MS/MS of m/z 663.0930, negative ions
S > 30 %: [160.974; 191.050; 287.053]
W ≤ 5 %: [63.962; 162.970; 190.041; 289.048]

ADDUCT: [2M-H]-
FORMULA: C12H16N2O5S2
FRAGMENTS: 287.053 C11H15N2O3S2-, 191.050 C6H11N2O3S-, 160.974 C5H5O2S2-, 63.962 O2S-
NAME: 2-(5-{[2-oxo-2-(pyrrolidin-1-yl)ethyl]sulfamoyl}thiophen-2-yl)acetic acid
SMILES: O=C(O)Cc1ccc(S(=O)(=O)NCC(=O)N2CCCC2)s1
INSTRUMENT: Bruker timsTOF Pro 2
COLLISION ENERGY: 40 eV
CCS: 234.4
